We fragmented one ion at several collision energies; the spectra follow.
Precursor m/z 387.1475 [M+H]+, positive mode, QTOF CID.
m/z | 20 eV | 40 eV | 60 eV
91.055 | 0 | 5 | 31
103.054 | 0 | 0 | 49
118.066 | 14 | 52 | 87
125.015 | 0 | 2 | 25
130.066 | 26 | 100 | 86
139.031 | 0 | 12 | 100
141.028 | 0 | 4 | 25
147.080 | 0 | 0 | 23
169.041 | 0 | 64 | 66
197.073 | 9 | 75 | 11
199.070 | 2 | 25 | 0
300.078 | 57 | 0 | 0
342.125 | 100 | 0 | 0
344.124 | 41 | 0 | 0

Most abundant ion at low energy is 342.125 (C20H21ClNO2+); at high energy it is 139.031 (C8H8Cl+).
Fragments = 342.125 C20H21ClNO2+, 300.078 C17H15ClNO2+, 197.073 C11H14ClO+, 169.041 C9H10ClO+, 147.080 C10H11O+, 139.031 C8H8Cl+, 130.066 C9H8N+, 125.015 C7H6Cl+
Formula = C21H23ClN2O3
Smiles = Cc1cc(OCC(=O)N2c3ccccc3CC2C(N)=O)c(C(C)C)cc1Cl
